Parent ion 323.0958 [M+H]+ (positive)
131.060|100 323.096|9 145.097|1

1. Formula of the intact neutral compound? C17H14N4OS
2. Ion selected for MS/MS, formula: C17H15N4OS+
3. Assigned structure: Cn1c(SCc2nc3ccccc3[nH]2)nc(=O)c2ccccc21
4. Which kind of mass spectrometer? Orbitrap ID-X
5. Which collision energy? NCE 20%
